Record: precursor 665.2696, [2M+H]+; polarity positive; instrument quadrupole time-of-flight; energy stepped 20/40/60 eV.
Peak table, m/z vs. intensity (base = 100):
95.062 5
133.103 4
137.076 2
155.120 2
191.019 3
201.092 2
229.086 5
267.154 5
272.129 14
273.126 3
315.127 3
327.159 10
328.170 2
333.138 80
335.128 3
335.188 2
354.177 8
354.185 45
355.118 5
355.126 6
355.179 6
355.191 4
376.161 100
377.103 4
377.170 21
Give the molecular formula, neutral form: C16H20N4O2S. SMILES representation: CCc1ccc(S(=O)(=O)Nc2ccn(CCC#N)n2)cc1CC.
